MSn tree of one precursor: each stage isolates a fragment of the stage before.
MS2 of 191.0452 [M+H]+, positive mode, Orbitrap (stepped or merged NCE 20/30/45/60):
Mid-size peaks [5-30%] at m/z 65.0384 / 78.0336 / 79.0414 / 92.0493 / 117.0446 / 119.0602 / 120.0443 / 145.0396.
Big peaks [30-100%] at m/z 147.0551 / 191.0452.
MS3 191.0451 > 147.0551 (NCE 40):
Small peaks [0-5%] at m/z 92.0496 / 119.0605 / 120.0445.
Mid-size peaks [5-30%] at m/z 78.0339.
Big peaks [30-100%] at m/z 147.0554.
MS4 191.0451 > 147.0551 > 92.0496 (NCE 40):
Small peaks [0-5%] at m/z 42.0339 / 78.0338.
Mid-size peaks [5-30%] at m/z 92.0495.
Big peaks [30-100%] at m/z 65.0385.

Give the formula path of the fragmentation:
C9H7N2O3+ -(CO2)-> C8H7N2O+ -(C2HNO)-> C6H6N+
Q: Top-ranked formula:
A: C9H6N2O3
Q: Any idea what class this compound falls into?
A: Organoheterocyclic compounds > Diazanaphthalenes
Q: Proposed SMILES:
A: O=C(O)c1c[nH]c2ccncc2c1=O
Q: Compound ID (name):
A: 4-HYDROXY-1,6-NAPHTHYRIDINE-3-CARBOXYLIC ACID
